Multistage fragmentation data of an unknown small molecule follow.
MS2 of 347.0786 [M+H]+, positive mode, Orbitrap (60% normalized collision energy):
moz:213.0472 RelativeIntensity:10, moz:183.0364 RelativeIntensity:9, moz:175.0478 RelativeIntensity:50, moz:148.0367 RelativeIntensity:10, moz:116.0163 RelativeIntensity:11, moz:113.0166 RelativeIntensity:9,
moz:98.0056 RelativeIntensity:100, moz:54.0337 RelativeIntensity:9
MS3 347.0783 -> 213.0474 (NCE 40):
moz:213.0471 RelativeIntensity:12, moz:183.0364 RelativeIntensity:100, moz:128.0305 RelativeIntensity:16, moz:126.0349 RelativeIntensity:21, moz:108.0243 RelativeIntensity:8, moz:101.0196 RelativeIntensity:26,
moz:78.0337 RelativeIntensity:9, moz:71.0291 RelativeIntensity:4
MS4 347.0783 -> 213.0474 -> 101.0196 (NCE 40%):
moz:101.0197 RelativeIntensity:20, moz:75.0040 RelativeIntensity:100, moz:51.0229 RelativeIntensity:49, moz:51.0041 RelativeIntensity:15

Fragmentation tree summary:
C13H14F3N4O2S+ -(C4H7FN2S)-> C9H7F2N2O2+
Candidate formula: C13H13F3N4O2S. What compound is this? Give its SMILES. O=C(Cn1nc(C(F)(F)F)c2c1CCOC2)NCc1nccs1.
